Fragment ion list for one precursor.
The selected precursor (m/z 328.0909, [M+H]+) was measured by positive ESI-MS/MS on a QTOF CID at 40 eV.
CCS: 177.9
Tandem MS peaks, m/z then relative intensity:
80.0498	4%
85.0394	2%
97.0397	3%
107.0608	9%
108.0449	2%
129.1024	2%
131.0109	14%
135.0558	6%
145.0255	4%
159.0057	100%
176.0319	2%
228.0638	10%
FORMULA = C14H12F3N3O3
SMILES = O=C(NC1COCC1Oc1cn[nH]c1)c1cc(F)c(F)c(F)c1
